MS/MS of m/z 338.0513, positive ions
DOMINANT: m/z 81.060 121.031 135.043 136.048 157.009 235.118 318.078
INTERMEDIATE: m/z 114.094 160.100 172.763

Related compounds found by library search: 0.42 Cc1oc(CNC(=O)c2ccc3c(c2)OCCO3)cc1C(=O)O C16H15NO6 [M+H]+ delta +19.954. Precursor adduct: [M+H]+. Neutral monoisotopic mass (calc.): 337.0432. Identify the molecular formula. C12H13F2NO6S. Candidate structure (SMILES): CC(C)(CC(=O)O)NS(=O)(=O)c1ccc2c(c1)OC(F)(F)O2. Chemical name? 3-(2,2-difluoro-1,3-dioxaindane-5-sulfonamido)-3-methylbutanoic acid. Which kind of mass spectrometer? Bruker timsTOF Pro 2. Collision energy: stepped 20/60 eV. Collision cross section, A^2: 176.9.
